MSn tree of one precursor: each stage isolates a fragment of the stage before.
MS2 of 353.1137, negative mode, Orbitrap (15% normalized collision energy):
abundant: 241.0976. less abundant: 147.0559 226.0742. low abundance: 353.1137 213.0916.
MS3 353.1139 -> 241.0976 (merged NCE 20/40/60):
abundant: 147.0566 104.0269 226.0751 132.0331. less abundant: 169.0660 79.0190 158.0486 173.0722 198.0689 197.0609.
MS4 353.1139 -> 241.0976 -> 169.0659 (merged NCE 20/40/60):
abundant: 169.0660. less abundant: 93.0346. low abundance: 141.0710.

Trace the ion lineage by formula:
C19H17N2O5- -(C5H4O3)-> C14H13N2O2-
Question: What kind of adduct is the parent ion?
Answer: [M-H]-
Question: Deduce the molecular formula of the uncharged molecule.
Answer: C19H18N2O5
Question: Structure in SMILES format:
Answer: C1(c2ccco2)CC(c2ccc(OC)cc2)=NN1C(=O)C1CC1C(=O)O
